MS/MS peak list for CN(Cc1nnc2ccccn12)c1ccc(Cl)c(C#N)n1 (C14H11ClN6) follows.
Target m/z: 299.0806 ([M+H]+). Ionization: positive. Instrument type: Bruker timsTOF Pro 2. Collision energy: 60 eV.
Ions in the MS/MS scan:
[180.0327 ... 36 C8H7ClN3+ | 154.0172 ... 45 C6H5ClN3+ | 153.0203 ... 25 | 139.0062 ... 18 C6H4ClN2+ | 136.9906 ... 100 C6H2ClN2+ | 120.0559 ... 20 C6H6N3+ | 111.9953 ... 27 C5H3ClN+ | 101.0141 ... 19 C6HN2+]
